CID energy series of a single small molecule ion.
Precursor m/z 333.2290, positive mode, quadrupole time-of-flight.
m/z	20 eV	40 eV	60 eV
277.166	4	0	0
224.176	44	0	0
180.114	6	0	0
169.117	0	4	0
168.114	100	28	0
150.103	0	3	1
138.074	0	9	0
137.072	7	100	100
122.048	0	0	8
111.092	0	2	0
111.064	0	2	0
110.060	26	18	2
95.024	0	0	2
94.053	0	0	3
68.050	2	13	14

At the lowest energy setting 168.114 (C8H14N3O+) is the base peak; at the highest, 137.072 (C7H9N2O+) is.
Adduct: [M+H]+
Fragments: 224.176 C12H22N3O+; 168.114 C8H14N3O+; 137.072 C7H9N2O+; 110.060 C6H8NO+; 68.050 C4H6N+
Formula: C18H28N4O2
Smiles: Cc1noc(C)c1CN(C)C(=O)c1cc(C(C)C)n(C(C)(C)C)n1
